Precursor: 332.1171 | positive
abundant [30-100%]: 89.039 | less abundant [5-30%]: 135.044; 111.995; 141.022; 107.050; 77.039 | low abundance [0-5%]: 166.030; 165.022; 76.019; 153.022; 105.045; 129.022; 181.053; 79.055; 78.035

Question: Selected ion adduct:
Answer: [M+H]+
Question: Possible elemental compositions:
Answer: C12H21ClF3N3S (+0.4 ppm), C12H15F2N5O4 (+1.9 ppm), C17H18ClN3O2 (+3.2 ppm), C18H13N5O2 (+8.8 ppm), C10H23FN3O4PS (-9.9 ppm); 57 CHNOPSFCl formulas within 10 ppm
Question: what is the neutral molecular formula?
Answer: C17H18ClN3O2
Question: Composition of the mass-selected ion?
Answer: C17H19ClN3O2+
Question: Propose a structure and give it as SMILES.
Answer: c1ccnc(N2CCC(NC(=O)c3cccc(CO)c3)C2)c1Cl
Question: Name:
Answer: N-[1-(3-chloropyridin-2-yl)pyrrolidin-3-yl]-3-(hydroxymethyl)benzamide
Question: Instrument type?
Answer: Bruker timsTOF Pro 2
Question: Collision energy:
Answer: 60 eV
Question: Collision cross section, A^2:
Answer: 179.4
